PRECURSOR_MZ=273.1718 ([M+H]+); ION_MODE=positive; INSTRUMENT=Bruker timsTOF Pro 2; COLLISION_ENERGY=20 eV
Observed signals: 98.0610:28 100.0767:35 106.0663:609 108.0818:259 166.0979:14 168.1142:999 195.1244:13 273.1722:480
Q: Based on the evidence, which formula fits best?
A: C15H20N4O
Q: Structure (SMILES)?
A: CC(c1cccnc1)N1CCOC(Cn2cccn2)C1
